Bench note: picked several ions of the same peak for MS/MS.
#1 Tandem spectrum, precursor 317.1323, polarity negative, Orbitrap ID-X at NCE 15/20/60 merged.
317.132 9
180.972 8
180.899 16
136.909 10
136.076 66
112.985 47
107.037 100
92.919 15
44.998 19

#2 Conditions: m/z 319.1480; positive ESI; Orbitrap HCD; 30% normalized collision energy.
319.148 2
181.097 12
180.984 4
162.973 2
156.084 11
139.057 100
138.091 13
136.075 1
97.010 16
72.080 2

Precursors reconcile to 318.1396 from 317.1323 as [M-H]-; 318.1407 from 319.1480 as [M+H]+.
Question: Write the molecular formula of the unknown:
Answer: C17H22N2O2S
Question: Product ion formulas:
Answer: from the [M-H]- precursor, 136.076 C8H10NO-, 107.037 C6H5NO-
Question: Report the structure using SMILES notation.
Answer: C(NC(=O)Nc1ccc(OCC)cc1)C(C)(C)c1ccsc1
